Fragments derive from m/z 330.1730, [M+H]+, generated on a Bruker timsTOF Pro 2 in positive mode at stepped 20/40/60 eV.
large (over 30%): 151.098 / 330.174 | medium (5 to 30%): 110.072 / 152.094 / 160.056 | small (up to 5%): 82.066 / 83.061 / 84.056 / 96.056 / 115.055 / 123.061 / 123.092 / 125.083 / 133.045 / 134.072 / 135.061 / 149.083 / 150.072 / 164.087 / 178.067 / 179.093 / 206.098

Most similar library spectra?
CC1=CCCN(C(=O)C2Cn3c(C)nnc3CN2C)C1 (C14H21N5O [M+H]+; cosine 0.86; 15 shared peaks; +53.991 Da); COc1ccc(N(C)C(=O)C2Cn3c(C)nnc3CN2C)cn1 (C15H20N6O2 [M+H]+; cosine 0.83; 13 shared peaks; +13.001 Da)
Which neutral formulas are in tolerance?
C19H24ClN3 (-0.5 ppm), C17H20FN5O (+1.6 ppm), C13H26ClF2N3O2 (-7.4 ppm), C15H30Cl2FNO (-9.5 ppm); 35 CHNOPSFCl formulas within 10 ppm
Which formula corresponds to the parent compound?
C17H20FN5O
MS2 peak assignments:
206.098 C12H13FNO+, 160.056 C10H7FN+, 151.098 C7H11N4+, 125.083 C5H9N4+, 84.056 C3H6N3+
Please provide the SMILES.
Cc1nnc2n1CC(C(=O)N1CCc3cc(F)ccc3C1)N(C)C2
Known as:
2-{3,7-dimethyl-5H,6H,7H,8H-[1,2,4]triazolo[4,3-a]pyrazine-6-carbonyl}-6-fluoro-1,2,3,4-tetrahydroisoquinoline
